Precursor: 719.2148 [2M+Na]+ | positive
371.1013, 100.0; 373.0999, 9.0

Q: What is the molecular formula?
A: C15H19F3N2O2S
Q: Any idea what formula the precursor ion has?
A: C30H38F6N4NaO4S2+
Q: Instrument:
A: Bruker timsTOF Pro 2
Q: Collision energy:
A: stepped 20/40/60 eV
Q: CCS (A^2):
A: 255.4
